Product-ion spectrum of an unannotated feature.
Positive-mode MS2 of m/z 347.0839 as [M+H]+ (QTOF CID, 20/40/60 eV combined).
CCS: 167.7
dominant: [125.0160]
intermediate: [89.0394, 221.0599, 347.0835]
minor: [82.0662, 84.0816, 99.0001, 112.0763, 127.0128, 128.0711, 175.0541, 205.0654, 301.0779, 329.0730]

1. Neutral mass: 346.0754
2. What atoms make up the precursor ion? C14H20ClN2O4S+
3. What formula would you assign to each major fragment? 221.0599 C7H13N2O4S+; 125.0160 C7H6Cl+; 89.0394 C7H5+
4. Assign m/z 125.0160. C7H6Cl+
5. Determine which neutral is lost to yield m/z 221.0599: C7H7Cl
6. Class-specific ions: 125.0160 = chlorobenzyl
7. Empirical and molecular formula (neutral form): C14H19ClN2O4S
8. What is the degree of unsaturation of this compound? 6
9. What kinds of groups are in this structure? carboxylic acid; sulfonamide; benzene ring; piperidine; aryl chloride
10. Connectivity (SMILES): CN(Cc1cccc(Cl)c1)S(=O)(=O)N1CCC(C(=O)O)CC1
